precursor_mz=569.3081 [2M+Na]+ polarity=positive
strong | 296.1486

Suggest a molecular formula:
C14H19N5O
Unsaturation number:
8
MS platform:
Bruker timsTOF Pro 2
Energy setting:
20/40/60 eV combined
CCS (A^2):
239.6
